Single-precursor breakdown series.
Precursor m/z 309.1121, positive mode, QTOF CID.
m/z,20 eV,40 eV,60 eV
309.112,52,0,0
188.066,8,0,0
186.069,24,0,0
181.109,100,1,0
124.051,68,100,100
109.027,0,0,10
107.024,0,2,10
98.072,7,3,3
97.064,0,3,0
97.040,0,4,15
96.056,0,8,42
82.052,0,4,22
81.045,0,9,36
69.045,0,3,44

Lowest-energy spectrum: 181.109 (C8H13N4O+) on top. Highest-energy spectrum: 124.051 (C5H6N3O+) on top.
Precursor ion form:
[M+H]+
Peak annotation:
186.069 C9H13ClNO+; 181.109 C8H13N4O+; 124.051 C5H6N3O+; 97.040 C4H5N2O+; 96.056 C4H6N3+; 82.052 C4H6N2+; 81.045 C4H5N2+; 69.045 C3H5N2+
Molecular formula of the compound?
C14H17ClN4O2
SMILES:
CC(CNC(=O)Nc1cnn(C)c1)Oc1cccc(Cl)c1
Title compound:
1-[2-(3-chlorophenoxy)propyl]-3-(1-methyl-1H-pyrazol-4-yl)urea
